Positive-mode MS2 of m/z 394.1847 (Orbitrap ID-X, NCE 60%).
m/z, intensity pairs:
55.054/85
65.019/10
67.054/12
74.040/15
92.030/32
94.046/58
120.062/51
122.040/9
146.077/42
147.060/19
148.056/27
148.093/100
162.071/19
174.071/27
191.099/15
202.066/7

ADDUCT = [M+H]+
FORMULA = C19H22F3N5O
SMILES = C1CN(CC(F)F)CCC1NC(=O)c1nnn(-c2ccc(F)cc2)c1C1CC1
